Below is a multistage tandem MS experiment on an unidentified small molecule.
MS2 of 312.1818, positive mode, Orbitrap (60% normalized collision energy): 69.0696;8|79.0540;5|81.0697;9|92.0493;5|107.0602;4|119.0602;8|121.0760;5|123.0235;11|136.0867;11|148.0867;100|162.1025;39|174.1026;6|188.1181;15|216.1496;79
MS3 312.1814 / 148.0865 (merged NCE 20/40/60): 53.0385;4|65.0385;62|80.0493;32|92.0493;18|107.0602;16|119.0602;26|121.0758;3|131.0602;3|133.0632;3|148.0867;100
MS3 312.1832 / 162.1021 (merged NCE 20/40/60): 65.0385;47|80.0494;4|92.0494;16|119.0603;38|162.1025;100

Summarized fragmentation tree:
C17H22N5O+, minus C9H12N2O gives C8H10N3+
C17H22N5O+, minus C8H10N2O gives C9H12N3+
Adduct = [M+H]+
Formula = C17H21N5O
Smiles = O=c1ccncn1CC1CCN(c2ncnc3c2CCC3)CC1
Name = 3-[(1-{5H,6H,7H-cyclopenta[d]pyrimidin-4-yl}piperidin-4-yl)methyl]-3,4-dihydropyrimidin-4-one
